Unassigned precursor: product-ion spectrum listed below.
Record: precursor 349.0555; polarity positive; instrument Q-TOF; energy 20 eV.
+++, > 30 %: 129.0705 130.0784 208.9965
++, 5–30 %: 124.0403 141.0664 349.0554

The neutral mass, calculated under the [M+H]+ assumption, is 349.0555 - 1.0073 = 348.0482 Da.
Elemental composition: C16H17BrN2O2, +2.5 ppm, RDBE 9.
Annotated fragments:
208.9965 C10H10Br+, loss of C6H8N2O2
141.0664 C6H9N2O2+, loss of C10H9Br
130.0784 C10H10+, loss of C6H8BrN2O2
129.0705 C10H9+, loss of C6H9BrN2O2
124.0403 C6H6NO2+, loss of C10H12BrN
Substructure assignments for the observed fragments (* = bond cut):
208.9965 *C1CC(c2ccc(Br)cc2)C1
141.0664 *NC(=O)c1coc(CC)n1
130.0784 *c1ccc(C2CC(*)C2)cc1
129.0705 *c1ccc(C2CC(*)C2)cc1
Record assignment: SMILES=CCc1nc(C(=O)NC2CC(c3ccc(Br)cc3)C2)co1; formula=C16H17BrN2O2
